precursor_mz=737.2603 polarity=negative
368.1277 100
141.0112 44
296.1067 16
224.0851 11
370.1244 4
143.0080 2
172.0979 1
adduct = [2M-H]-
neutral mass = 369.1343
formula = C18H24ClNO5
fragments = 368.1277 C18H23ClNO5-; 296.1067 C15H19ClNO3-; 224.0851 C12H15ClNO-; 141.0112 C7H6ClO-
smiles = Cc1cc(OC(C)C(=O)N(CCC(=O)O)C2CCOCC2)ccc1Cl
instrument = Bruker timsTOF Pro 2
collision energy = stepped 20/40/60 eV
ccs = 271.2
